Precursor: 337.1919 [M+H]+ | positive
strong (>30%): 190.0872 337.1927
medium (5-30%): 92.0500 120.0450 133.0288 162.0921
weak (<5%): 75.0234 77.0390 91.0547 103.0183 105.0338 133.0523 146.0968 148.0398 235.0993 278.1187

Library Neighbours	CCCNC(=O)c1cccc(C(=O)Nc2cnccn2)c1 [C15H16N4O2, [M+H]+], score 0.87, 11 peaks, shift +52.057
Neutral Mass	336.1838
Formula	C21H24N2O2
Fragments	190.0872 C11H12NO2+, 162.0921 C10H12NO+, 133.0288 C8H5O2+, 120.0450 C7H6NO+, 103.0183 C7H3O+, 92.0500 C6H6N+, 75.0234 C6H3+
Smiles	CCCNC(=O)c1cccc(C(=O)N2CCc3cc(C)c(C)cc32)c1
Name	3-(5,6-dimethyl-2,3-dihydro-1H-indole-1-carbonyl)-N-propylbenzamide
Instrument	Bruker timsTOF Pro 2
Collision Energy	stepped 20/40/60 eV
Ccs	192.0
